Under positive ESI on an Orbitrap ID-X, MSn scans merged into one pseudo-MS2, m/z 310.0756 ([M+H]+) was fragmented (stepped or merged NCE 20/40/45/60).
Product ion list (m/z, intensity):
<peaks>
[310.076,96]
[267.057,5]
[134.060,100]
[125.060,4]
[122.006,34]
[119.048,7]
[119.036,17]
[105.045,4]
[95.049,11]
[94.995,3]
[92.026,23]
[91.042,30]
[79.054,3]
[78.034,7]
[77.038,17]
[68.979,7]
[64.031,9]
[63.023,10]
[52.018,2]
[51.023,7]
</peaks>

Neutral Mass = 309.0684
Precursor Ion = C15H12N5OS+
Fragments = 95.049 C6H7O+, 92.026 C6H4O+, 78.034 C5H4N+, 77.038 C6H5+, 64.031 C5H4+, 63.023 C5H3+
Diagnostic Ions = 77.038 = phenyl
Formula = C15H11N5OS
Rdbe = 13
Groups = methoxy; benzene ring; pyridine
Smiles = COc1cccc(-c2nnc3sc(-c4cccnc4)nn23)c1
